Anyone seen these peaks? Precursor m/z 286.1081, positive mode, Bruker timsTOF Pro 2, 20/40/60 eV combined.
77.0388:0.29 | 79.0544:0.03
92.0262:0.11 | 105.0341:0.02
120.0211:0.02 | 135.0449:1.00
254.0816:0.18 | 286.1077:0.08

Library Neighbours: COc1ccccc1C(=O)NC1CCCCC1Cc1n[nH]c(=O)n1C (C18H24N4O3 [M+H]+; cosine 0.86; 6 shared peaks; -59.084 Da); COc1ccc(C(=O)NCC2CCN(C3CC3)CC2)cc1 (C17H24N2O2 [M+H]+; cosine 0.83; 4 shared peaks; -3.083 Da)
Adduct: [M+H]+
Neutral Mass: 285.1001
Formula: C16H15NO4
Neutral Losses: CH4O (methanol) to 254.0816
Smiles: COC(=O)c1cccc(NC(=O)c2ccccc2OC)c1
Name: methyl 3-(2-methoxybenzamido)benzoate
